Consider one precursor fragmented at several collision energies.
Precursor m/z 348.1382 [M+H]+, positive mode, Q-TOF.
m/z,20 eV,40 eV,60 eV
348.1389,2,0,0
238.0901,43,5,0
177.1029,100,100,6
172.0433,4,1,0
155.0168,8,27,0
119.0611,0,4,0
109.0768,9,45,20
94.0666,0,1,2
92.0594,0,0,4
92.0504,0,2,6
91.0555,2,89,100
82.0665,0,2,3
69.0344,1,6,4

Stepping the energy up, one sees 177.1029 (C10H13N2O+) lose its lead to 91.0555 (C7H7+).
- Which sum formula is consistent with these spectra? C17H21N3O3S
- Give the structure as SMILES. C1CCC(NS(=O)(=O)c2ccc(C)cc2)(c2noc(C3CC3)n2)C1
- Library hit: N-[1-(5-cyclopropyl-1,2,4-oxadiazol-3-yl)cyclopentyl]-4-methylbenzene-1-sulfonamide
